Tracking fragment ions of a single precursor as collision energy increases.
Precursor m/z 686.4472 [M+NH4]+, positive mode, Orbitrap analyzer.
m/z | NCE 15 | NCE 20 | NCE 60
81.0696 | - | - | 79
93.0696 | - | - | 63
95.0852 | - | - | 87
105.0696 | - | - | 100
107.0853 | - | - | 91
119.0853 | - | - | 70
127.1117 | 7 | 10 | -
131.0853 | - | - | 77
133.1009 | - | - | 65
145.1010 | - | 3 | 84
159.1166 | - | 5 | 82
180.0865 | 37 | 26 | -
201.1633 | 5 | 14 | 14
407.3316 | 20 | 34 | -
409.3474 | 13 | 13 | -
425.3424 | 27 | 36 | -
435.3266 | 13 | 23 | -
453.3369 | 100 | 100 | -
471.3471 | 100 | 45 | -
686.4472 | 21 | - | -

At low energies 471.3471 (C30H47O4+) dominates the spectrum; 105.0696 (C8H9+) does so at high energies.
FRAGMENTS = 471.3471 C30H47O4+, 453.3369 C30H45O3+, 435.3266 C30H43O2+, 425.3424 C29H45O2+, 409.3474 C29H45O+, 407.3316 C29H43O+, 201.1633 C15H21+, 159.1166 C12H15+
FORMULA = C36H60O11
CLASS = Prenol lipids / Terpene glycosides
SMILES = CC(CCC(O)C(C)(C)O)C1CCC2(C)C3CCC4C(C)(C(=O)OC5OC(CO)C(O)C(O)C5O)C(O)CC(O)C45CC35CCC12C
